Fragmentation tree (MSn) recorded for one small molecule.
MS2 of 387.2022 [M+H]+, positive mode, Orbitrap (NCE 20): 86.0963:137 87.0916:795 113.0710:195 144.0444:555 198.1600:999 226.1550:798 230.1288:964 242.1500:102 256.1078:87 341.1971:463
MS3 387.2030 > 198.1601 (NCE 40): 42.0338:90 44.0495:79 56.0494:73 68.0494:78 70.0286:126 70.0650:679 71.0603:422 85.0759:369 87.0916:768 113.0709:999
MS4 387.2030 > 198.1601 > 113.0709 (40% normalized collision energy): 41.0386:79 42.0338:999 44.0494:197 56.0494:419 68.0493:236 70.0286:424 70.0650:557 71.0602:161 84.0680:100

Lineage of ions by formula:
C20H27N4O4+ -(C10H7NO3)-> C10H20N3O+ -(C5H11N)-> C5H9N2O+
formula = C20H26N4O4
smiles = c1cccc2[nH]c(C(=O)N3CCN(C(=O)NC(C(=O)O)C(C)CC)CC3)cc12
